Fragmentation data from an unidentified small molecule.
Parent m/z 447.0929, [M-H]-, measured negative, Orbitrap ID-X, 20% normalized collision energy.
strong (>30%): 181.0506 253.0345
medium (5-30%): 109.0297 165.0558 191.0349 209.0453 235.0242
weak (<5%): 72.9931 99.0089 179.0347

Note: [M-H]- assumed; M = 447.0929 + 1.0073 = 448.1002 Da.
Searched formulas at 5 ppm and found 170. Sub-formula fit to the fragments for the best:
C19H22F2O8S -0.4 ppm, 100%
C15H13FN10O6 -0.4 ppm, 100%
C21H20O11 -0.9 ppm, 100%
C17H16F4N4O6 -0.9 ppm, 100%
C16H21ClN4O9 +1.0 ppm, 100%
Tie-break: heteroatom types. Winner C21H20O11 (-0.9 ppm, RDBE 12); runner-up C19H22F2O8S needs more element kinds.
Subformula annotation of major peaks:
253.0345 C11H9O7-, loss of C10H10O4
235.0242 C11H7O6-, loss of C10H12O5
191.0349 C10H7O4-, loss of C11H12O7
181.0506 C9H9O4-, loss of C12H10O7
165.0558 C9H9O3-, loss of C12H10O8
Each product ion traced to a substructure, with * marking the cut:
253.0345 *C(C(=O)O)C(O)(Cc1ccc(O)c(O)c1)C(=O)O
235.0242 *Oc1ccc(C=CC(=O)OC(*)C(=O)O)cc1O
191.0349 *OC(=O)C=Cc1ccc(OC)c(O)c1
Name: Cimicifugic acid B; Formula: C21H20O11; SMILES: COc1ccc(C=CC(=O)OC(C(=O)O)C(O)(Cc2ccc(O)c(O)c2)C(=O)O)cc1O
Chemical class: Cinnamic acids and derivatives / Hydroxycinnamic acids and derivatives
